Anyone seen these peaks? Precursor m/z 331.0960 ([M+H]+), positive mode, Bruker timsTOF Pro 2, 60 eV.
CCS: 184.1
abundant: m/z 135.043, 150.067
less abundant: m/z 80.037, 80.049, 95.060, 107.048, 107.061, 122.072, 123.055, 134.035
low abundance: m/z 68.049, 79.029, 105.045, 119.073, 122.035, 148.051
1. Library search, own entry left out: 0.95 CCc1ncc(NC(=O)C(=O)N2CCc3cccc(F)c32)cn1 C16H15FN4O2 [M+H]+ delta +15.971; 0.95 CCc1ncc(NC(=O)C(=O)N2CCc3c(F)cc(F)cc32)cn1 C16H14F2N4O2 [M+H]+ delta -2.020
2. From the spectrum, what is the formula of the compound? C16H15ClN4O2
3. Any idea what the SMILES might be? CCc1ncc(NC(=O)C(=O)N2CCc3cc(Cl)ccc32)cn1
